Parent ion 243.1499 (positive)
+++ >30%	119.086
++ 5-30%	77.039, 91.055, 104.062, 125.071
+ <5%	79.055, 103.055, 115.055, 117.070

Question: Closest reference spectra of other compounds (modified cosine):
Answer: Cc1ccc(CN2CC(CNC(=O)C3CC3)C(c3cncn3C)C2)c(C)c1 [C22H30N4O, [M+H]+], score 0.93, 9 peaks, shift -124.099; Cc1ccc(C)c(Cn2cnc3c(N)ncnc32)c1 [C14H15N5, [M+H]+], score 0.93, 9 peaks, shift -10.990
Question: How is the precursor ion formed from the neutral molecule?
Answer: [M+H]+
Question: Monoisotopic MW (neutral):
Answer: 242.1419
Question: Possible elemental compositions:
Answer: C15H18N2O (+2.9 ppm), C14H23ClO (-4.6 ppm), C10H18F4N2 (+8.3 ppm); 8 CHNOPSFCl formulas within 10 ppm
Question: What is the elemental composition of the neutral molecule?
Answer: C15H18N2O
Question: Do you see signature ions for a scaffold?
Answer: 91.055 = benzyl/tropylium; 77.039 = phenyl
Question: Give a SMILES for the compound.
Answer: n1cn(Cc2ccc(C)c(C)c2)c(=O)c(C)c1C
Question: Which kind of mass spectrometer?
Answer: Bruker timsTOF Pro 2
Question: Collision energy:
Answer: 20/40/60 eV combined
Question: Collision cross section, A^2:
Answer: 161.7
